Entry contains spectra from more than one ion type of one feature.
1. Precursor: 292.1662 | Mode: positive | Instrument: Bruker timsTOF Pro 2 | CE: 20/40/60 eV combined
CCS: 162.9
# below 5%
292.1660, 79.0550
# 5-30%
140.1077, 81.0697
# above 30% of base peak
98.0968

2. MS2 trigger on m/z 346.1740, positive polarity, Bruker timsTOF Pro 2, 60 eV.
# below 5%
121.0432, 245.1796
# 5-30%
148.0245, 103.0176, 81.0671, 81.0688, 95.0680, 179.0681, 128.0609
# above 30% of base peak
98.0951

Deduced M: 323.1851 from 292.1662 as [M+H-CH3OH]+; 323.1848 from 346.1740 as [M+Na]+.
Q: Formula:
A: C16H25N3O4
Q: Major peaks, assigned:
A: from the [M+Na]+ precursor, 148.0245 C5H5N2NaO2+, 98.0951 C6H12N+, 81.0688 C6H9+
Q: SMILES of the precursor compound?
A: COC1(c2nc(C3(NC(C)=O)CCCCC3)no2)CCOCC1
